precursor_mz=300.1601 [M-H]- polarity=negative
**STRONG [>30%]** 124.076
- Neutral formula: C18H23NO3
- Fragment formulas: 124.076 C7H10NO-
- The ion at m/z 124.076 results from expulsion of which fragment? C11H12O2
- Compound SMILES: c1cccc(C(CC)(CNC(=O)C2CC=CCC2)C(=O)O)c1
- Instrument: Bruker timsTOF Pro 2
- CE: 20 eV
- CCS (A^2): 266.8
